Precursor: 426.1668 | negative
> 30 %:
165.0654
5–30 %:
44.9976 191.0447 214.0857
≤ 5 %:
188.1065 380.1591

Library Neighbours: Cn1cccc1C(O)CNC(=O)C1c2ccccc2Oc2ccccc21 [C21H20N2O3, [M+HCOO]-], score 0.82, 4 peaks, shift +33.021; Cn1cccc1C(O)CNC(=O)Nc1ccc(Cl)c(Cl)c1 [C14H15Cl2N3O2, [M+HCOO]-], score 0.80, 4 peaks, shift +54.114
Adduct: [M+HCOO]-
Formula: C21H23N3O4
Smiles: COc1ccc(C2C(C(=O)NCc3ccncc3)OCC(=O)N2C2CC2)cc1
Instrument: Orbitrap ID-X
Collision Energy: 20% (normalized)
